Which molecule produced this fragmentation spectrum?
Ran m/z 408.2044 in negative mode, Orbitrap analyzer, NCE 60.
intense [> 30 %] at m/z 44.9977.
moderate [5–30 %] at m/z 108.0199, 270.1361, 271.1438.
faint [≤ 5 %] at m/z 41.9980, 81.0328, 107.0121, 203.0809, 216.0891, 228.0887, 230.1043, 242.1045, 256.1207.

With [M+HCOO]- as the ion type, we get M = 408.2044 - 44.9982 = 363.2062.
Within 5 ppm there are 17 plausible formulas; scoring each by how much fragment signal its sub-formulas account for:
C21H25N5O +0.8 ppm, 100%
C18H34FNOS2 -1.1 ppm, 94%
C17H30FNO6 +1.3 ppm, 94%
C21H33NS2 +2.1 ppm, 94%
C18H26FN5O2 -2.4 ppm, 100%
Fragment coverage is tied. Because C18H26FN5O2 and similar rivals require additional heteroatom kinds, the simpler C21H25N5O is chosen (+0.8 ppm; RDBE 12).
Going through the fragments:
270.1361 C14H16N5O-, loss of C8H10O2
108.0199 C4H2N3O-, loss of C18H24N2O2
Assign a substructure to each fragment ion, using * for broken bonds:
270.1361 *n1cc(NC(=O)c2cn(C)nc2C2CCCCC2)cn1
108.0199 *C(=O)Nc1cnn(*)c1
The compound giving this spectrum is N-(1-benzyl-1H-pyrazol-4-yl)-3-cyclohexyl-1-methyl-1H-pyrazole-4-carboxamide, C21H25N5O, SMILES Cn1cc(C(=O)Nc2cnn(Cc3ccccc3)c2)c(C2CCCCC2)n1.
